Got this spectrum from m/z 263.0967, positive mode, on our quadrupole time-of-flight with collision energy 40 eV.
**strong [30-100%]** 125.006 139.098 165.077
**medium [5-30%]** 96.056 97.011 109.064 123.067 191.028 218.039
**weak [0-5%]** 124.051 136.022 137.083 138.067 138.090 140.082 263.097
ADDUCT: [M+H]+
NEUTRAL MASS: 262.0888
CANDIDATE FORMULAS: C12H20ClO2P (+1.8 ppm), C9H15FN4O2S (-2.1 ppm), C12H14N4OS (+2.3 ppm), C7H9F3N8 (-3.1 ppm), C9H12F6N2 (-4.0 ppm); 23 CHNOPSFCl formulas within 10 ppm
FORMULA: C12H14N4OS
GROUPS: amide, thiophene, pyrimidine
SMILES: Cc1cscc1C(=O)Nc1cncnc1N(C)C
